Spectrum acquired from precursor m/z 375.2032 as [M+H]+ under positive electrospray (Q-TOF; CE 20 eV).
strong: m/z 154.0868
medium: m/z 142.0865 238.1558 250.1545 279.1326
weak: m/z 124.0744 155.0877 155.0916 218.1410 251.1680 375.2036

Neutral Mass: 374.1954
Formula: C19H26N4O4
Fragments: 279.1326 C14H19N2O4+; 250.1545 C13H20N3O2+; 238.1558 C12H20N3O2+; 154.0868 C8H12NO2+; 142.0865 C7H12NO2+
Smiles: COCCN1C(=O)CC(CNC(=O)c2cocc2C)C1c1cnn(C)c1C
